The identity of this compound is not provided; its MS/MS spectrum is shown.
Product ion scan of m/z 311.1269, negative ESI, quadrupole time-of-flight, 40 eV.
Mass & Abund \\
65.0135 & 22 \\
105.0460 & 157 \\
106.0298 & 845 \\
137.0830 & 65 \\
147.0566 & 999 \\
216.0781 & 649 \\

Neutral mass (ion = [M-H]-): 311.1269 + 1.0073 = 312.1342 Da.
Formula: C15H16N6O2, +2.3 ppm, RDBE 11 (one of 42 candidates at 10 ppm).
Explaining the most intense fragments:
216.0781 C11H10N3O2-, loss of C4H5N3
147.0566 C8H7N2O-, loss of C7H8N4O
137.0830 C6H9N4-, loss of C9H6N2O2
105.0460 C6H5N2-, loss of C9H10N4O2
The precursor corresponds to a C15H16N6O2 species with structure Cc1ccc(-c2cc(C(=O)N3CCn4c(C)nnc4C3)[nH]n2)o1.
